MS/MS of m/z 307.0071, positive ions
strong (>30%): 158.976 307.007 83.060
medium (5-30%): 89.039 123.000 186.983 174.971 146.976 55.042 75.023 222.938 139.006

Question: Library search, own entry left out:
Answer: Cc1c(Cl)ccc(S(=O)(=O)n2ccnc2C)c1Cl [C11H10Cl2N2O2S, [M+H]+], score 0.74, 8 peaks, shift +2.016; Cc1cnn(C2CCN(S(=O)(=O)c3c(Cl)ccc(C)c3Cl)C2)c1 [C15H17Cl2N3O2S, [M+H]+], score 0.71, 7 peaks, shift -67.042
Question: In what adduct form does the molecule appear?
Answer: [M+H]+
Question: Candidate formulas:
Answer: C11H12Cl2N2O2S (+0.6 ppm), C19H8Cl2 (-1.6 ppm), C7H13ClFN2O4PS (-2.6 ppm), C9H8ClFN4O3S (+2.8 ppm), C15H8F2OS2 (+4.4 ppm); 41 CHNOPSFCl formulas within 5 ppm
Question: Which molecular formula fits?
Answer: C11H12Cl2N2O2S
Question: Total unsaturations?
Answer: 6
Question: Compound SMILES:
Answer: CC1=NCCN1S(=O)(=O)c1cc(C)c(Cl)cc1Cl
Question: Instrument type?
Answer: Orbitrap ID-X, MSn scans merged into one pseudo-MS2
Question: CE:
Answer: stepped or merged NCE 20/40/45/60
